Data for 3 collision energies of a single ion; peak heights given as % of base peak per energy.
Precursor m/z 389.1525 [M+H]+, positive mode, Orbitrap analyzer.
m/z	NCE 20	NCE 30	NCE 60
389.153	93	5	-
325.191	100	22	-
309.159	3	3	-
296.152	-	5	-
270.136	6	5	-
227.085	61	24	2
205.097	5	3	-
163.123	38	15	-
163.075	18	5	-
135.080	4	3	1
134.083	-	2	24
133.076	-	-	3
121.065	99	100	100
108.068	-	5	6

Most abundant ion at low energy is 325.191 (C20H25N2O2+); at high energy it is 121.065 (C8H9O+).
Give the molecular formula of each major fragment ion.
325.191 C20H25N2O2+; 227.085 C10H15N2O2S+; 163.123 C10H15N2+; 163.075 C10H11O2+; 134.083 C8H10N2+; 121.065 C8H9O+
Molecular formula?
C20H24N2O4S
Resolved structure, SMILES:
COc1ccc(CCC(=O)Nc2ccc(N3CCCCS3(=O)=O)cc2)cc1
